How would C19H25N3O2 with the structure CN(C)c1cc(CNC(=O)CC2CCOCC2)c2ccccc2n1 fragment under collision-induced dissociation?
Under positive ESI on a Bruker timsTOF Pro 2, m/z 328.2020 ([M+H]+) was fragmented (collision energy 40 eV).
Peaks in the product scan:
STRONG (> 30 %): 185.1079 201.1268 202.1344 328.2032
MEDIUM (5–30 %): 156.0815 170.0847 173.1080 200.1191
Collision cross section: 179.2
